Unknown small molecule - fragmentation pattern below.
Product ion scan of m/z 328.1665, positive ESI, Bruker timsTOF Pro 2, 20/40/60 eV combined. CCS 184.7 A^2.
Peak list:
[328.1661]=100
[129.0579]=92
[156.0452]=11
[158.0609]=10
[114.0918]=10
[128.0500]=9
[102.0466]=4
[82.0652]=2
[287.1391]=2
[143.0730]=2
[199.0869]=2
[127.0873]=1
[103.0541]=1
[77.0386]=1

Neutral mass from [M+H]+: 328.1665 - 1.0073 = 327.1592 Da.
Within 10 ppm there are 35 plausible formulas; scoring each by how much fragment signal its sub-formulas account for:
C9H23FN7O3P +2.5 ppm, 91%
C18H21N3O3 +2.8 ppm, 97%
C12H22N7O2P +6.0 ppm, 90%
C11H18FN9O2 +7.6 ppm, 92%
C23H21NO -9.4 ppm, 94%
In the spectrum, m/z 199.0869 is attributed to C12H11N2O+ from C18H21N3O3, which C23H21NO cannot reproduce.
best_formula=C18H21N3O3 ppm_error=+2.8 rdbe=10
Fragment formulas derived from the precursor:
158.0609 C10H8NO+, loss of C8H14N2O2
156.0452 C10H6NO+, loss of C8H16N2O2
129.0579 C9H7N+, loss of C9H15N2O3
128.0500 C9H6N+, loss of C9H16N2O3
114.0918 C6H12NO+, loss of C12H10N2O2
Substructure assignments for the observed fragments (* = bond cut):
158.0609 *C(=O)c1ccc2ncccc2c1
156.0452 *C(=O)c1ccc2ncccc2c1
129.0579 *c1ccc2ncccc2c1
128.0500 *c1ccc2ncccc2c1
Our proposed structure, CNC(=O)C1(COC)CCCN1C(=O)c1ccc2ncccc2c1, matches the formula C18H21N3O3.
